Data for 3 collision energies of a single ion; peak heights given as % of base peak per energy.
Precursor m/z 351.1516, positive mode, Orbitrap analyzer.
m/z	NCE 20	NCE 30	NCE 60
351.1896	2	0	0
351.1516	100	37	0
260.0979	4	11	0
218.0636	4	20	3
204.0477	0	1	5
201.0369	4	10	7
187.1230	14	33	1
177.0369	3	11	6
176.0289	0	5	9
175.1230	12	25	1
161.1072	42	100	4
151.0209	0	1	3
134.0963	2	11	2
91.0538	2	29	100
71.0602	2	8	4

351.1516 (C21H23N2OS+) dominates at low energy and 91.0538 (C7H7+) at high energy.
1. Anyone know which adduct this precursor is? [M+H]+
2. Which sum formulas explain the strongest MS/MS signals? 260.0979 C14H16N2OS+; 218.0636 C12H12NOS+; 177.0369 C10H9OS+; 175.1230 C11H15N2+; 161.1072 C10H13N2+; 134.0963 C9H12N+; 91.0538 C7H7+
3. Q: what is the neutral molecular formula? C21H22N2OS
4. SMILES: c1(C)ccc2scc(N3CCN(Cc4ccccc4)CC3)c(=O)c2c1
